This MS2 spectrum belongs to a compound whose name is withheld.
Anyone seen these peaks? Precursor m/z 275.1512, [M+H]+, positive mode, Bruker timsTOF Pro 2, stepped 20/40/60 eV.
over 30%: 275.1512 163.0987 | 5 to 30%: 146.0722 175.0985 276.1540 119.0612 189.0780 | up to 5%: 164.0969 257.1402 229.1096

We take [M+H]+, so the intact neutral weighs 275.1512 - 1.0073 = 274.1439 Da.
14 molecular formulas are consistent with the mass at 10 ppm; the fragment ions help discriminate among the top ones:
C12H23N2O3P -2.6 ppm, 57%
C14H18N4O2 +3.5 ppm, 93%
C13H22O6 +8.3 ppm, 61%
C9H16F2N8 -9.8 ppm, 49%
Fragment-based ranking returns C14H18N4O2; error = +3.5 ppm, RDBE = 8.
Interpreting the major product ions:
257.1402 C14H17N4O+, loss of water (H2O)
189.0780 C9H9N4O+, loss of C5H10O
175.0985 C9H11N4+, loss of C5H8O2
163.0987 C8H11N4+, loss of C6H8O2
146.0722 C8H8N3+, loss of C6H11NO2
The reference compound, Cc1[nH]c2ncnc(NC(=O)C3CCCOC3)c2c1C, has the formula C14H18N4O2.
